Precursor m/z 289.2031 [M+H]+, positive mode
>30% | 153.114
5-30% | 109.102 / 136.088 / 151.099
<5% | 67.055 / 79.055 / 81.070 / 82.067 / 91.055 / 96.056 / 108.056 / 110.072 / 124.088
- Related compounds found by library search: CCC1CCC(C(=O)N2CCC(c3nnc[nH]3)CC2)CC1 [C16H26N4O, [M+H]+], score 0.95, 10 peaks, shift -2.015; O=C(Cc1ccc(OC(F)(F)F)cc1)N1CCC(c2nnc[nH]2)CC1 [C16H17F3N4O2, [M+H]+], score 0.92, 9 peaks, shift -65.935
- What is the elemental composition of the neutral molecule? C16H24N4O
- Detected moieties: amide, piperidine
- Putative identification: 1-[(1R,7S)-bicyclo[5.1.0]octane-4-carbonyl]-4-(4H-1,2,4-triazol-3-yl)piperidine
- Enter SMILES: O=C(C1CCC2CC2CC1)N1CCC(c2nnc[nH]2)CC1
- Instrument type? Bruker timsTOF Pro 2
- CE: 40 eV
- CCS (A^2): 172.8
